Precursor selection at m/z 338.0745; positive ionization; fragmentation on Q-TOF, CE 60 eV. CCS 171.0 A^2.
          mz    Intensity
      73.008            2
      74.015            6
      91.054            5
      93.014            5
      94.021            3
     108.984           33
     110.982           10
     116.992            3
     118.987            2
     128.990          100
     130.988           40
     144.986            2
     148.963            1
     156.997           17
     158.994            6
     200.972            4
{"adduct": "[M+NH4]+", "formula": "C12H14ClFN2O3S", "name": "3-chloro-N-(2-cyanoethyl)-2-fluoro-N-(2-methoxyethyl)benzene-1-sulfonamide", "smiles": "COCCN(CCC#N)S(=O)(=O)c1cccc(Cl)c1F"}
